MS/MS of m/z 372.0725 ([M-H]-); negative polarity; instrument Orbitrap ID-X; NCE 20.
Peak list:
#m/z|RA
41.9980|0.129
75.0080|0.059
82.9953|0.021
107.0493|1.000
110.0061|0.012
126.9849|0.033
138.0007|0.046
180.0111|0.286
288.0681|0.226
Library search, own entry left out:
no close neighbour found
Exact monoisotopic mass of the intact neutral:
373.0806
Top-ranked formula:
C19H19NO3S2
Precursor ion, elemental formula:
C19H18NO3S2-
Give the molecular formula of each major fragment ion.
180.0111 C8H6NO2S-; 138.0007 C6H4NOS-; 107.0493 C7H7O-; 41.9980 CNO-
Structure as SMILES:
Cc1ccccc1OCC(=O)NCC(O)(c1cccs1)c1cccs1
